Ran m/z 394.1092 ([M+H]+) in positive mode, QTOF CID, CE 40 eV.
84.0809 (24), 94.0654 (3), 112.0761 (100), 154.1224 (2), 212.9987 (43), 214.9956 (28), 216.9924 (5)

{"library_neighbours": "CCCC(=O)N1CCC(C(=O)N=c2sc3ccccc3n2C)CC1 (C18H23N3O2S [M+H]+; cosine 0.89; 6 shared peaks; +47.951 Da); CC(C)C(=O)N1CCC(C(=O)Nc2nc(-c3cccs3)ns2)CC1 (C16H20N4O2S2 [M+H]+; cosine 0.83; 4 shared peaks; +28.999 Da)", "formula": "C19H21Cl2N3O2", "smiles": "CCCC(=O)N1CCC(C(=O)Nc2ccc3c(Cl)cc(Cl)cc3n2)CC1"}
